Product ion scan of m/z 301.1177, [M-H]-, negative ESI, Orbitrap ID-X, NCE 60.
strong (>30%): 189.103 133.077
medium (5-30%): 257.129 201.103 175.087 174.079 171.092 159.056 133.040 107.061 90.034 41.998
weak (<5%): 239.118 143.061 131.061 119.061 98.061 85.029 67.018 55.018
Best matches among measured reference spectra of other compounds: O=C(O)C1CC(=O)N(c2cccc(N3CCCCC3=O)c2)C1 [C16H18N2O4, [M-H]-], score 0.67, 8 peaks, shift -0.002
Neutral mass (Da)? 302.1267
Formula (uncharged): C16H18N2O4
Which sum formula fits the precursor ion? C16H17N2O4-
Rings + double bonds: 9
Annotation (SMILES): C1CC1(C(=O)O)C(=O)Nc1cccc(N2CCCCC2=O)c1
